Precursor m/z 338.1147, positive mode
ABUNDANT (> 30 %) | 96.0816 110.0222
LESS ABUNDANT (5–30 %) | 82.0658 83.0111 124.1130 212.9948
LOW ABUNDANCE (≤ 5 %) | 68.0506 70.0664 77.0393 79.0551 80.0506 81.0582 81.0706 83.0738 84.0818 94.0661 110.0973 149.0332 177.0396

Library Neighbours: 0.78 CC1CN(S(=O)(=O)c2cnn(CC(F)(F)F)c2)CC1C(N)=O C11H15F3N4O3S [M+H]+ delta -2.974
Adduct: [M+H]+
Formula: C13H18F3N3O2S
Precursor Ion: C13H19F3N3O2S+
Diagnostic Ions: 84.0818 = tetrahydropyridinium (piperidine type)
Groups: sulfonamide, piperidine, pyrazole, trifluoromethyl
Smiles: O=S(=O)(c1cnn(CC(F)(F)F)c1)N1CCCC(C2CC2)C1
Instrument: Bruker timsTOF Pro 2
Collision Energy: 60 eV
Ccs: 169.9
